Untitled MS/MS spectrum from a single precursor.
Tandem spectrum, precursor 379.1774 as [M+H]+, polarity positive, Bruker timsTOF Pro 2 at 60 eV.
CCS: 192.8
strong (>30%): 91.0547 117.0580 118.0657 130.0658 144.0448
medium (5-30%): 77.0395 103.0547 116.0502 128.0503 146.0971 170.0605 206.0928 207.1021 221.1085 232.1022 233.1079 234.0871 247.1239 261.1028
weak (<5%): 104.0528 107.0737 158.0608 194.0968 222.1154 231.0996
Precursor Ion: C21H23N4O3+
Formula: C21H22N4O3
Rdbe: 13
Smiles: CCC(C(=O)OC)N(C(=O)c1cn(-c2cccc(C)c2)nn1)c1ccccc1
